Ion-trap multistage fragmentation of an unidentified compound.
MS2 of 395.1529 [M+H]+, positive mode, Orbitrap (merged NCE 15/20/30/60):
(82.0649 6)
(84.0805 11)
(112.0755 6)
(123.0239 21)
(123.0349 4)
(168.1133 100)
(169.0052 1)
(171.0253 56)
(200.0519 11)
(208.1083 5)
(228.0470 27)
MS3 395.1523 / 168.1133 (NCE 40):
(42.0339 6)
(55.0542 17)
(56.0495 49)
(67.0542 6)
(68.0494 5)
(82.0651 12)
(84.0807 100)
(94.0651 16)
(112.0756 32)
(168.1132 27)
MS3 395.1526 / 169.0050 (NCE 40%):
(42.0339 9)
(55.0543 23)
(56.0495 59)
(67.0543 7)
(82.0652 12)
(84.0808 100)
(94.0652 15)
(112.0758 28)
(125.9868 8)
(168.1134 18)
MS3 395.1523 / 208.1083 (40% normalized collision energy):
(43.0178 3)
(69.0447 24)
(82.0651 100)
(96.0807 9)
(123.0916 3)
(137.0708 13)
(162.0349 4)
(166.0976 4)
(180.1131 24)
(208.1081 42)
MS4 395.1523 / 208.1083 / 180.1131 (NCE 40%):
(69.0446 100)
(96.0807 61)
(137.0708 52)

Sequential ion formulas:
C18H21F2N4O4+, minus C10H7F2NO3 gives C8H14N3O+
C18H21F2N4O4+, minus C8H7F2NO2 gives C10H14N3O2+, minus CO gives C9H14N3O+
Q: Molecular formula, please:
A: C18H20F2N4O4
Q: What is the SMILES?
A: Cc1noc(C2CCN(C(=O)CNC(=O)c3ccccc3OC(F)F)CC2)n1
